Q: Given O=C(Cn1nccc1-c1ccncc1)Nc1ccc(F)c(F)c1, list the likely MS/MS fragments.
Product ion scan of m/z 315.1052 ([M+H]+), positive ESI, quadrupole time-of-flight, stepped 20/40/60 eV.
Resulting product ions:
strong (>30%): 315.106 158.072
medium (5-30%): 131.062
weak (<5%): 186.066 146.072 130.066 117.057 104.050
